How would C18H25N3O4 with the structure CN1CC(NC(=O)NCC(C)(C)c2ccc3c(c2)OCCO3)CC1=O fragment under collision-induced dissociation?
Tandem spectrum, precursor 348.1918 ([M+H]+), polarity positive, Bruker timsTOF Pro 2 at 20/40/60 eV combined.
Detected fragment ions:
strong (>30%): 98.061 [C5H8NO+] 115.087 [C5H11N2O+] 149.061 [C9H9O2+] 191.108 [C12H15O2+] 251.140 [C13H19N2O3+] 348.193 [C18H26N3O4+]
medium (5-30%): 158.093 [C6H12N3O2+] 163.076 [C10H11O2+] 234.113 [C13H16NO3+]
weak (<5%): 72.082 [C4H10N+] 77.040 [C6H5+] 91.055 [C7H7+] 121.066 [C8H9O+] 123.045 [C7H7O2+] 136.053 [C6H6N3O+] 137.060 [C8H9O2+] 208.134 [C12H18NO2+]
